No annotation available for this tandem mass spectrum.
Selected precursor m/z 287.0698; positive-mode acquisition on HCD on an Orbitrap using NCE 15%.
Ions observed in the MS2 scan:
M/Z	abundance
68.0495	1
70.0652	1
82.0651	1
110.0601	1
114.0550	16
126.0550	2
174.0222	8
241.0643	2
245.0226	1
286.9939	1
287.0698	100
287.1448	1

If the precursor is [M+H]+, then M = 287.0698 - 1.0073 = 286.0625 Da.
For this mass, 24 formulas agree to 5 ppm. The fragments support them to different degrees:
C9H8F2N6O3 -0.2 ppm, 100%
C11H14N2O5S +0.6 ppm, 100%
C9H16F2N2O2S2 +1.4 ppm, 100%
C10H12FN4O3P -2.0 ppm, 92%
C12H7FN6O2 +3.7 ppm, 92%
Fragment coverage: C11H14N2O5S equals C9H8F2N6O3. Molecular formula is C11H14N2O5S (+0.6 ppm, RDBE 6).
Peak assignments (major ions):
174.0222 C6H8NO3S+, loss of C5H7NO2
114.0550 C5H8NO2+, loss of C6H7NO3S
Explained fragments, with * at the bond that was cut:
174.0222 *S(=O)(=O)c1cncc(OC)c1
114.0550 *N(CC=C)CC(=O)O
Match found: C11H14N2O5S / C=CCN(CC(=O)O)S(=O)(=O)c1cncc(OC)c1
